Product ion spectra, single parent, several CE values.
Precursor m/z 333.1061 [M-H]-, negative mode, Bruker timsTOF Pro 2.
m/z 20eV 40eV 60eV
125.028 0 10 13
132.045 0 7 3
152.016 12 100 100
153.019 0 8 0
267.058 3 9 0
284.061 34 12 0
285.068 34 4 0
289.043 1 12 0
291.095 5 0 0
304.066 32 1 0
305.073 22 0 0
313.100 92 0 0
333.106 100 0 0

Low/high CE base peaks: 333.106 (C17H15F2N2O3-) / 152.016 (C7H3FNO2-).
{"formula": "C17H16F2N2O3", "smiles": "CCOc1ccc(F)cc1NC(=O)c1ccc(F)c(NC(C)=O)c1", "name": "3-acetamido-N-(2-ethoxy-5-fluorophenyl)-4-fluorobenzamide"}
